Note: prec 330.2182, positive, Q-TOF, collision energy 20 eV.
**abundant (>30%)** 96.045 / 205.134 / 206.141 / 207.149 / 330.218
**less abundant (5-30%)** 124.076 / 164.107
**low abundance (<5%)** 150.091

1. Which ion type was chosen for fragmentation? [M+H]+
2. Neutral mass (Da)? 329.2103
3. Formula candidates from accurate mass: C11H29ClFN7O (+0.9 ppm), C19H27N3O2 (+1.8 ppm), C14H28ClN7 (+4.4 ppm), C16H31N3O2S (-8.4 ppm); 20 CHNOPSFCl formulas within 10 ppm
4. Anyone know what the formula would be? C19H27N3O2
5. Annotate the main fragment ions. 207.149 C12H19N2O+, 206.141 C12H18N2O+, 205.134 C12H17N2O+, 164.107 C10H14NO+, 124.076 C7H10NO+, 96.045 C5H6NO+
6. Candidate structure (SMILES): CCOc1ccccc1N1CCN(Cc2c(CC)noc2C)CC1
